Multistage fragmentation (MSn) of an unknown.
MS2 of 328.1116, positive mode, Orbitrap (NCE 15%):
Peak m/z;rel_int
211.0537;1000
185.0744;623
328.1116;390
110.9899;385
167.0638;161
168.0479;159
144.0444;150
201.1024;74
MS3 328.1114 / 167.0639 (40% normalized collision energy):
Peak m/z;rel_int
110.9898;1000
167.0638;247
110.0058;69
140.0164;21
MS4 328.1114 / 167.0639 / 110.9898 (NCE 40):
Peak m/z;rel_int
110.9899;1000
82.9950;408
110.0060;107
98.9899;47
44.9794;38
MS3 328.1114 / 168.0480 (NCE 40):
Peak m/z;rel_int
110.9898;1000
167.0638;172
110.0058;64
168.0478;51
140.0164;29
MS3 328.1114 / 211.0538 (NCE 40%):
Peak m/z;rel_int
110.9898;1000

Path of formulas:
C17H18N3O2S+, minus C9H7NO2 gives C8H11N2S+
C17H18N3O2S+, minus C9H8N2O gives C8H10NOS+
C17H18N3O2S+, minus C8H7N gives C9H11N2O2S+
Adduct: [M+H]+
Formula: C17H17N3O2S
Smiles: O=C(NCCCNC(=O)c1cccs1)c1cc2ccccc2[nH]1
Name: N-{3-[(thiophen-2-ylcarbonyl)amino]propyl}-1H-indole-2-carboxamide
